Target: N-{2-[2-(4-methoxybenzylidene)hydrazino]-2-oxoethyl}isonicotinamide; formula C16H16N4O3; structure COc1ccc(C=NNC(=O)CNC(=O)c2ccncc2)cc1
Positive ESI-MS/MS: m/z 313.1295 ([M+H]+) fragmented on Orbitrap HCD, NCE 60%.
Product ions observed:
43.029=4 "CH3N2+",78.033=5 "C5H4N+",79.041=37 "C5H5N+",106.028=15 "C6H4NO+",107.036=19,107.060=3 "C6H7N2+",109.065=3 "C7H9O+",121.065=4,134.060=6 "C8H8NO+",135.055=100 "C7H7N2O+",151.086=8 "C8H11N2O+"
